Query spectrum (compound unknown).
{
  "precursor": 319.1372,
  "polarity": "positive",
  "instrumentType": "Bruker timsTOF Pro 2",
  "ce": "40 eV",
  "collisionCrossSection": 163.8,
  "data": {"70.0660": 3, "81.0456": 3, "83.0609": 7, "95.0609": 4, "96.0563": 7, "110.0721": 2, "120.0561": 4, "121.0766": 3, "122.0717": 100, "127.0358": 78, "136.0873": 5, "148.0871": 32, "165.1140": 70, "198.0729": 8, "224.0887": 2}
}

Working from [M+H]+: M = 319.1372 - 1.0073 = 318.1299 Da.
Elemental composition C16H16F2N4O (+2.2 ppm, RDBE 10), picked from 47 formulas within 10 ppm.
Major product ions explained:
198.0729 C10H10F2NO+, loss of C6H7N3
165.1140 C8H13N4+, loss of C8H4F2O
148.0871 C8H10N3+, loss of C8H7F2NO
136.0873 C7H10N3+, loss of C9H7F2NO
127.0358 C7H5F2+, loss of C9H12N4O
122.0717 C6H8N3+, loss of C10H9F2NO
120.0561 C6H6N3+, loss of C10H11F2NO
95.0609 C5H7N2+, loss of C11H10F2N2O
83.0609 C4H7N2+, loss of C12H10F2N2O
Hence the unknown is O=C(Cc1ccc(F)c(F)c1)N1CCN(c2cccnn2)CC1, corresponding to C16H16F2N4O.
